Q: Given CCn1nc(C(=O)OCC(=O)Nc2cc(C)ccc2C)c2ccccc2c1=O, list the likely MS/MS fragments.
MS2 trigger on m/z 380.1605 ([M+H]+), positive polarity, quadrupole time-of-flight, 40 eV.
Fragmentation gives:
minor [0-5%]: 173.036 [C9H5N2O2+]; 219.077 [C11H11N2O3+] | moderate [5-30%]: 102.035 [C7H4N+]; 145.041 [C8H5N2O+]; 173.072 [C10H9N2O+] | major [30-100%]: 130.030 [C8H4NO+]; 201.067 [C11H9N2O2+]
Ion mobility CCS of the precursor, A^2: 191.3
